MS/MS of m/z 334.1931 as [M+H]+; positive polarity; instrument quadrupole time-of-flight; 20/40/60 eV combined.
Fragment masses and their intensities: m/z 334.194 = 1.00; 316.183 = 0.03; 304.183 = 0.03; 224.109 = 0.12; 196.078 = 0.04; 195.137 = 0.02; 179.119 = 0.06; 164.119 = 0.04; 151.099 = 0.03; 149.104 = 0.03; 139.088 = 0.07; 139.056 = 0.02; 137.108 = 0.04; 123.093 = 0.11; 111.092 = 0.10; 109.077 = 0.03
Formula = C18H24FN3O2
Smiles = Cc1nn(C)c(C)c1C1OCCC1NCCOc1ccccc1F
